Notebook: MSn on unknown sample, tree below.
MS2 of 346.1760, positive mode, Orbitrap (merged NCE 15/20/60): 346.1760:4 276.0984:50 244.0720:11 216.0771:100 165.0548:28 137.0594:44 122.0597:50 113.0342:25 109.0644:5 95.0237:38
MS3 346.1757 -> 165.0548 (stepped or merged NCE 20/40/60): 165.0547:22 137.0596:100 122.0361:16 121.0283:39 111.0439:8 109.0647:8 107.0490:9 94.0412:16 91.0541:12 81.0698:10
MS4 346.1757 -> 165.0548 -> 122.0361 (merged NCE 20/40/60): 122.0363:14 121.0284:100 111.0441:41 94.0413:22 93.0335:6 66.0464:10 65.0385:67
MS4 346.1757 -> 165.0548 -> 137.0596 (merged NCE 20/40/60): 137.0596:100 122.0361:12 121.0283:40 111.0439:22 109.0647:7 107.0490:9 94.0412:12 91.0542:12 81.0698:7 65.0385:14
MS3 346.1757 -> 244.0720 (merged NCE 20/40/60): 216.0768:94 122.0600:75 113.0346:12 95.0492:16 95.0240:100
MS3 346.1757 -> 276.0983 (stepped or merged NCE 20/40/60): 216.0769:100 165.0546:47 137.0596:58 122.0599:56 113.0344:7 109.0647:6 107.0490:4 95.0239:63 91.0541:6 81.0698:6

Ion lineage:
C18H24N3O4+ -(C9H15N3O)-> C9H9O3+ -(C2H3O)-> C7H6O2+
C18H24N3O4+ -(C9H15N3O)-> C9H9O3+ -(CO)-> C8H9O2+
C18H24N3O4+ -(C6H14O)-> C12H10N3O3+
C18H24N3O4+ -(C5H10)-> C13H14N3O4+
- Precursor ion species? [M+H]+
- Composition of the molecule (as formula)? C18H23N3O4
- Elucidated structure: CCC(CC)n1nccc1C(=O)NC(C(=O)OC)c1cccc(O)c1
